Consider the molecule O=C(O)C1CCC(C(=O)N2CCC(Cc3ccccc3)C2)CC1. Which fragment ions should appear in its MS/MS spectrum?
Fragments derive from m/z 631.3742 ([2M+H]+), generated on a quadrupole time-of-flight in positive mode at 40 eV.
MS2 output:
<mz>316.1935 298.1780 162.1296 270.1894</mz>
<intensity>100 54 6 5</intensity>
<ann>"C19H26NO3+" "C19H24NO2+" "C11H16N+" ""</ann>
Collision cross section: 250.0
